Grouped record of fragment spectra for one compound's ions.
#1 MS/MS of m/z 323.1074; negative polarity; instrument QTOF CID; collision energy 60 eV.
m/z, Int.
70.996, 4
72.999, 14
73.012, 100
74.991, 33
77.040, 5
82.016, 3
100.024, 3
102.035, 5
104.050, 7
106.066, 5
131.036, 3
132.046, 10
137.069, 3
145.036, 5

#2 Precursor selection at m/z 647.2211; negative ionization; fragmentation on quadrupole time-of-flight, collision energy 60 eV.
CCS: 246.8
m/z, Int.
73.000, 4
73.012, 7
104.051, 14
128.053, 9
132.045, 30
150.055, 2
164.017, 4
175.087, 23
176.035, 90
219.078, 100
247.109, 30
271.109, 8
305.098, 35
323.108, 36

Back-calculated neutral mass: 324.1147 from 323.1074 as [M-H]-; 324.1142 from 647.2211 as [2M-H]-.
formula: C15H20N2O4S
fragments: from the [M-H]- precursor, 132.046 C8H6NO-; 104.050 C7H6N-; 74.991 C2H3OS-; 73.012 C3H5S-; 72.999 C2H3NS-
smiles: CC1CN(C(=O)NCc2cccc(C(=O)O)c2)CCS(=O)C1
